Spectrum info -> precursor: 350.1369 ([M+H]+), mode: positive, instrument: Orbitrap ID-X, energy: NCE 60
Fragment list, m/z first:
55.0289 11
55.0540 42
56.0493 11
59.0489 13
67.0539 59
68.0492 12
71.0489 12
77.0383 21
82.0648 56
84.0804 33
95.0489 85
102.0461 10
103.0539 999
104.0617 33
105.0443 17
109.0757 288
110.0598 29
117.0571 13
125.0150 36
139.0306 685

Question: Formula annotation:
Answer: C16H20ClN5O2
Question: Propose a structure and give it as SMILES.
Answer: COC(=O)C1CCN(c2nnnn2CCc2ccc(Cl)cc2)CC1
